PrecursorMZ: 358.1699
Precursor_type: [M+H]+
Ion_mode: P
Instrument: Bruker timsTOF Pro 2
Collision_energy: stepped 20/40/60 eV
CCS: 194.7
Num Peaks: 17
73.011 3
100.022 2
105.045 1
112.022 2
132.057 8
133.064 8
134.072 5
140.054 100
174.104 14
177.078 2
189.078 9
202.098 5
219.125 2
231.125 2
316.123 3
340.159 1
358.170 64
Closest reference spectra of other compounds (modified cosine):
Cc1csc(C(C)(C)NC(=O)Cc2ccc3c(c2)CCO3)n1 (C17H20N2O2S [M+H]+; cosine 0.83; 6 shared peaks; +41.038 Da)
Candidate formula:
C18H23N5OS
Best-matching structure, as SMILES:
Cc1cc(C(=O)NCC(C)c2ncc(C)s2)c2cnn(C(C)C)c2n1
